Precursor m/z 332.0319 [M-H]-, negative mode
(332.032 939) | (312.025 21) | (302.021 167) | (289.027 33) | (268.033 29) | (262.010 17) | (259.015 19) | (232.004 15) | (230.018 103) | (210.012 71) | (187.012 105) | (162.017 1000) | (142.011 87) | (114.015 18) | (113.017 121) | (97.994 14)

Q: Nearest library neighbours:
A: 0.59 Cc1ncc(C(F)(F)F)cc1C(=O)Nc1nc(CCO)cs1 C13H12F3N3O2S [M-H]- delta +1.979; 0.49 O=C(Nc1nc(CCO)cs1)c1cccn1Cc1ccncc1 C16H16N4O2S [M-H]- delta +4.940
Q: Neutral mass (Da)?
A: 333.0395
Q: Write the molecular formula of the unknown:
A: C12H10F3N3O3S
Q: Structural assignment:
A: O=C(Nc1nc(CCO)cs1)c1c[nH]c(=O)c(C(F)(F)F)c1
Q: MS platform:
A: Bruker timsTOF Pro 2
Q: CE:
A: stepped 20/40/60 eV
Q: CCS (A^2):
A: 182.8
